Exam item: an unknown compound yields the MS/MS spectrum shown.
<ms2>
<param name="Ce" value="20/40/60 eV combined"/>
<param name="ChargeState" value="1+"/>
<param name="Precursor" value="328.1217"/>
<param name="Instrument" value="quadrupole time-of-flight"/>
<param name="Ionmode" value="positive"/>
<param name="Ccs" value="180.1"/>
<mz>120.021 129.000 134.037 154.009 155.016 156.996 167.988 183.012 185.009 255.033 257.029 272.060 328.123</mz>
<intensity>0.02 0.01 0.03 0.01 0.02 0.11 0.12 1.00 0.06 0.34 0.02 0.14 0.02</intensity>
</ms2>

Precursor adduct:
[M+H]+
Which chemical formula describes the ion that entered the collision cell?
C15H22NO5S+
What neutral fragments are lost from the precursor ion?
C4H8 (butene) to 272.060
Assigned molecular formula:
C15H21NO5S
What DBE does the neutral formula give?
6
functional_groups:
amide; benzene ring
Proposed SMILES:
CC(C)(C)NC(=O)CCS(=O)(=O)c1ccc2c(c1)OCCO2
Give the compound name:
N-tert-butyl-3-(2,3-dihydro-1,4-benzodioxine-6-sulfonyl)propanamide
